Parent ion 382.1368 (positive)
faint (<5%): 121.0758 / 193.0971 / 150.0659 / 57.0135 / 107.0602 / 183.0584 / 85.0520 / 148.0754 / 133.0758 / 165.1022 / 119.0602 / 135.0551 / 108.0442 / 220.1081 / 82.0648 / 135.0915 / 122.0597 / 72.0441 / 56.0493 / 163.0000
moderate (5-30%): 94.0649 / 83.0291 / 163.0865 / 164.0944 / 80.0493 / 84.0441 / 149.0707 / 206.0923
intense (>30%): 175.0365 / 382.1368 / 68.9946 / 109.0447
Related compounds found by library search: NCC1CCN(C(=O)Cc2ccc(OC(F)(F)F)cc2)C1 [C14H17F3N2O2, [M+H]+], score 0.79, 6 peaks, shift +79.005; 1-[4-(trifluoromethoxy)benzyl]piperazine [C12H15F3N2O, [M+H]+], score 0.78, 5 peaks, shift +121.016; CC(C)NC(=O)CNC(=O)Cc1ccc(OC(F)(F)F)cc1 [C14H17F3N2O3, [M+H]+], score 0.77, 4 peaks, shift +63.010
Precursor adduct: [M+H]+
MolecularFormula: C18H18F3N3O3
Product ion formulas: 175.0365 C8H6F3O+, 94.0649 C6H8N+, 68.9946 CF3+
Elucidated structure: O=C(NCc1ccc(OC(F)(F)F)cc1)c1cncc(N2CCOCC2)c1
MS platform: Orbitrap ID-X, MSn scans merged into one pseudo-MS2
Which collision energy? stepped or merged NCE 20/40/60
